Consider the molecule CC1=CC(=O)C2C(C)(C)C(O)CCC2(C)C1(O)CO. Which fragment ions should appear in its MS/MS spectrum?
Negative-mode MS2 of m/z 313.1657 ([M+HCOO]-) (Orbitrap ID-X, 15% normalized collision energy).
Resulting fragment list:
[44.998,100.0]
[97.066,7.3] C6H9O-
[111.045,2.2] C6H7O2-
[189.128,5.9] C13H17O-
[235.133,45.1] C14H19O3-
[237.149,89.9] C14H21O3-
[251.128,5.6] C14H19O4-
[267.159,46.2] C15H23O4-
[313.164,33.3]
